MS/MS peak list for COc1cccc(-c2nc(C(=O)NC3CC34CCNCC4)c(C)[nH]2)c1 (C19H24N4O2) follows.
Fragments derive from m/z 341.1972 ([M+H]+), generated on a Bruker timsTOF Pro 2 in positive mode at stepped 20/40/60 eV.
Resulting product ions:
ABUNDANT (over 30%): 215.083 [C12H11N2O2+] 341.198 [C19H25N4O2+]
LESS ABUNDANT (5 to 30%): 110.097 [C7H12N+] 160.077 174.056 200.059 [C11H8N2O2+]
LOW ABUNDANCE (up to 5%): 172.063 [C10H8N2O+] 323.187 [C19H23N4O+]
Collision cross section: 193.8
